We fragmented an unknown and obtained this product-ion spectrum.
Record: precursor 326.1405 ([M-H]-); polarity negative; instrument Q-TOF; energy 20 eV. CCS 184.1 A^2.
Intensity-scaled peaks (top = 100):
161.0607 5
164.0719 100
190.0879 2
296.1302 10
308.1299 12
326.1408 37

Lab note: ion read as [M-H]-, so M = 326.1405 + 1.0073 = 327.1478 Da.
Accurate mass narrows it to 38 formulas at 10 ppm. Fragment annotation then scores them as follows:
C12H21N7O2S +0.1 ppm, 100%
C16H22FNO5 -1.3 ppm, 100%
C19H21NO4 +2.2 ppm, 100%
C14H22ClN5O2 +4.8 ppm, 100%
C13H22N5O3P +5.3 ppm, 92%
Parsimony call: C19H21NO4 (+2.2 ppm, RDBE 10) beats C12H21N7O2S, which covers the fragments equally but needs more heteroatom kinds.
Which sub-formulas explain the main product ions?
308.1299 C19H18NO3-, loss of water (H2O)
296.1302 C18H18NO3-, loss of formaldehyde (CH2O)
164.0719 C9H10NO2-, loss of C10H10O2
161.0607 C10H9O2-, loss of C9H11NO2
The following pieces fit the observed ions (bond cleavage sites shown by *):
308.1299 *CC1(NC(=O)c2ccc(C)c(OC)c2)COc2ccccc2C1
164.0719 *NC(=O)c1ccc(C)c(OC)c1
161.0607 *C1(CO)COc2ccccc2C1
ID: COc1cc(C(=O)NC2(CO)COc3ccccc3C2)ccc1C  FORMULA: C19H21NO4
